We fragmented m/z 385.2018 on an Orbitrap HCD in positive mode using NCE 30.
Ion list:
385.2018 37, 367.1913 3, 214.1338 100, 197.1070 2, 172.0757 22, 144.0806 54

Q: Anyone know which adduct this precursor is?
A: [M+H]+
Q: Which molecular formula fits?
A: C24H24N4O
Q: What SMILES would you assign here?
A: c1ccc2c(c1)c(CC(=O)N1CCC(c3ccc4cccnc4n3)CC1)cn2C
